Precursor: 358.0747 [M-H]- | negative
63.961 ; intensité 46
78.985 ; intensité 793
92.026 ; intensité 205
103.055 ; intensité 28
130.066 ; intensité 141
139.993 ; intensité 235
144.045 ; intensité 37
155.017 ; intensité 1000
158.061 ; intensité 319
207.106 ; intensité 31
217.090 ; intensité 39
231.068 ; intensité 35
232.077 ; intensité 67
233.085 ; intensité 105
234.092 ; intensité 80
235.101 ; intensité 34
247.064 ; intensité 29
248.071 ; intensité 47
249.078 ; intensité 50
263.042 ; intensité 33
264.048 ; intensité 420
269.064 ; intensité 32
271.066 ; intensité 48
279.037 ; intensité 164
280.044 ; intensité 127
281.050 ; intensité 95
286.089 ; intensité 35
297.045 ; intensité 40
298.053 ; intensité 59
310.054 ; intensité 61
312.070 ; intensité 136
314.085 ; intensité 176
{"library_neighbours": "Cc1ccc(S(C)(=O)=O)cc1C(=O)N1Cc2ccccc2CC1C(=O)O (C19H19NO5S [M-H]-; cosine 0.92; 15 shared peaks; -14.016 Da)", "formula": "C18H17NO5S", "rdbe": "11", "smiles": "C(=O)(c1cccc(S(C)(=O)=O)c1)N1Cc2ccccc2CC1C(=O)O", "instrument": "Bruker timsTOF Pro 2", "collision_energy": "40 eV", "ccs": "181.3"}
